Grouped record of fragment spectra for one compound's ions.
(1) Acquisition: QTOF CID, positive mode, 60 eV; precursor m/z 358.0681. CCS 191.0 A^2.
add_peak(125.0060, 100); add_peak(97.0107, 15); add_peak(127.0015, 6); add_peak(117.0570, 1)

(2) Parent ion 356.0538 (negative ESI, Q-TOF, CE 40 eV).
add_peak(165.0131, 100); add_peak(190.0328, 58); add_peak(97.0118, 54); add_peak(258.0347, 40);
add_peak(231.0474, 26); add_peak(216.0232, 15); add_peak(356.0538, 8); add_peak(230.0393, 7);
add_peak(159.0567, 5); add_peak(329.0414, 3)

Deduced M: 357.0608 from 358.0681 as [M+H]+, 357.0611 from 356.0538 as [M-H]-.
Question: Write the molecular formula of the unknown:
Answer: C17H15N3O2S2
Question: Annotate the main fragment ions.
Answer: from the [M+H]+ precursor, 125.0060 C6H5OS+, 97.0107 C5H5S+
Question: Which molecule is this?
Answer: N-[4-(4-acetamidophenyl)-1,3-thiazol-2-yl]-5-methylthiophene-2-carboxamide
Question: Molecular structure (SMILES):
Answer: CC(=O)Nc1ccc(-c2csc(NC(=O)c3ccc(C)s3)n2)cc1
